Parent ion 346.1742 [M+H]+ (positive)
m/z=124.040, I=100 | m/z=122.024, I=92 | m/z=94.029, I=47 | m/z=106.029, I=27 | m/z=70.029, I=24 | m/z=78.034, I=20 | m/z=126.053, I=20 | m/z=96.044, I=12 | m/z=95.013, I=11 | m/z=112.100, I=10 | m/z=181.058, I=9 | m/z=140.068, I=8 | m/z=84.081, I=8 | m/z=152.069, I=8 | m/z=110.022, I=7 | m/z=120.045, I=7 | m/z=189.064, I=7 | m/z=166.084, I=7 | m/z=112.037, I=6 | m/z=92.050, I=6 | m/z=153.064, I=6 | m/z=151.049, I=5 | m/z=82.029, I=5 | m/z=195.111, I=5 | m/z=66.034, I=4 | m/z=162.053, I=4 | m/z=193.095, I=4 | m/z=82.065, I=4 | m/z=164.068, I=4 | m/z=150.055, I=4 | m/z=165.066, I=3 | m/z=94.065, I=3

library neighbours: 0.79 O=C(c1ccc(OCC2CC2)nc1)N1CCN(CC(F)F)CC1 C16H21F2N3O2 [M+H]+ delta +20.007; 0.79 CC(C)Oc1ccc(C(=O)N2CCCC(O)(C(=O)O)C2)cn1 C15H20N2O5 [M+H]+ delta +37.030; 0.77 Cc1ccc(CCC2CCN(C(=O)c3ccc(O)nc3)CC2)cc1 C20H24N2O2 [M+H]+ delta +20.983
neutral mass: 345.1664
formula: C16H22F3N3O2
precursor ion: C16H23F3N3O2+
fragments: 126.053 C4H7F3N+, 124.040 C6H6NO2+, 122.024 C6H4NO2+, 106.029 C6H4NO+, 96.044 C5H6NO+, 94.029 C5H4NO+, 78.034 C5H4N+, 70.029 C3H4NO+
smiles: CCOc1ccc(C(=O)N2CCN(CC(F)(F)F)CC(C)C2)cn1
instrument: Bruker timsTOF Pro 2
collision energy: 60 eV
ccs: 176.6
